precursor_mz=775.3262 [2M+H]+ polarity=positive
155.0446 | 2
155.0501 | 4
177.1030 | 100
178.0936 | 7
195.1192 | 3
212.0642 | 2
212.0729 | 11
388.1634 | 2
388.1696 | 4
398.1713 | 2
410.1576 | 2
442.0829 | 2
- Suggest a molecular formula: C23H21N3O3
- Which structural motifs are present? amide, lactam, benzene ring
- Connectivity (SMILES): N(C(=O)CNC(=O)c1ccc2ccccc2c1)c1ccccc1N1CCCC1=O
- Which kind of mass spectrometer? Bruker timsTOF Pro 2
- CE: 40 eV
- CCS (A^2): 266.4
